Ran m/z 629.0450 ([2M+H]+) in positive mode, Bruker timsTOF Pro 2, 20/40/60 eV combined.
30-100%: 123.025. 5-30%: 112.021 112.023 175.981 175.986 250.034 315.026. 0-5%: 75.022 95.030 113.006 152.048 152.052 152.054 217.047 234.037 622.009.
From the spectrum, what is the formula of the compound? C12H11FN2O3S2. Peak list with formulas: 123.025 C7H4FO+. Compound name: 4-fluoro-N-[(5-sulfamoylthiophen-2-yl)methyl]benzamide. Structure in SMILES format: NS(=O)(=O)c1ccc(CNC(=O)c2ccc(F)cc2)s1.
